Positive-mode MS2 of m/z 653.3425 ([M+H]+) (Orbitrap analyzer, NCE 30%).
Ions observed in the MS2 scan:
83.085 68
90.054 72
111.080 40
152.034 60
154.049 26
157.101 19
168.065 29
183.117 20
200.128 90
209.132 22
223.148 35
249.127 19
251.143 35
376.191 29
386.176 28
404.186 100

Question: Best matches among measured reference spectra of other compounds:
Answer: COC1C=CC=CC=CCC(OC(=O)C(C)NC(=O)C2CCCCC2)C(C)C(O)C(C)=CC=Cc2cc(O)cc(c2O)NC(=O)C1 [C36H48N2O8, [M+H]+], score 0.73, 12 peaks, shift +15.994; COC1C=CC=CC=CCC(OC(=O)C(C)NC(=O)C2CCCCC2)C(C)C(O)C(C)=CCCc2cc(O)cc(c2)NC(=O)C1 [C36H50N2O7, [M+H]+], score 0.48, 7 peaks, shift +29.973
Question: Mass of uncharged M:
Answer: 652.3360
Question: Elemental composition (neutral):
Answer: C36H48N2O9
Question: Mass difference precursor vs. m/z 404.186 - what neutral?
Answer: C11H23NO5
Question: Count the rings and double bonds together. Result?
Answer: 14
Question: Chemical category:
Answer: Carboxylic acids and derivatives
Question: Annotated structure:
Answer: COC1C=CC=CC=CCC(OC(=O)C(C)NC(=O)C2CCCCC2)C(C)C(O)C(C)=CCCC2=C(O)C(=O)C=C(NC(=O)C1)C2=O
Question: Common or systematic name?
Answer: Hydroxymycotrienin A
